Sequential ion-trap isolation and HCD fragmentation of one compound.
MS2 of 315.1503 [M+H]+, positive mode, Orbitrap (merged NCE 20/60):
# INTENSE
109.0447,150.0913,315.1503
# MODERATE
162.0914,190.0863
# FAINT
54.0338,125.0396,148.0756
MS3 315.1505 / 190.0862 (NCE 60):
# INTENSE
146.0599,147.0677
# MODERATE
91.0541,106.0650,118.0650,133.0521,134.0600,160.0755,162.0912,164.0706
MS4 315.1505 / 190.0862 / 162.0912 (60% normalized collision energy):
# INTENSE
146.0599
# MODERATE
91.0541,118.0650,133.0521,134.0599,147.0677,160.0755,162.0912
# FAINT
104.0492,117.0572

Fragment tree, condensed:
C18H20FN2O2+, minus C7H8FN gives C11H12NO2+, minus CO gives C10H12NO+
Molecular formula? C18H19FN2O2
Give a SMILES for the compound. O(CC(=O)NCc1ccccc1F)c1ccnc2c1CCCC2
